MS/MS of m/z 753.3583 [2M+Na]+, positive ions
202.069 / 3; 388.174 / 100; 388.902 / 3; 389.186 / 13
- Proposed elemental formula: C20H23N5O2
- Give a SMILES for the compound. CC(=O)NCc1cc(OC2CCN(Cc3cccc4nccn34)C2)ccn1
- Instrument: Bruker timsTOF Pro 2
- Energy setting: 20/40/60 eV combined
